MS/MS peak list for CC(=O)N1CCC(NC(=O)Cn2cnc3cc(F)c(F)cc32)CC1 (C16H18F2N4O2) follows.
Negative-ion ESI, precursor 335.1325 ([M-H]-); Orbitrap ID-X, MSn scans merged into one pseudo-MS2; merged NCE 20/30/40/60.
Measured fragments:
strong (>30%): 167.042 [C8H5F2N2-] 113.021 335.132 [C16H17F2N4O2-] 93.015
medium (5-30%): 153.027 [C7H3F2N2-] 73.008 140.032 138.016 [C7H2F2N-]
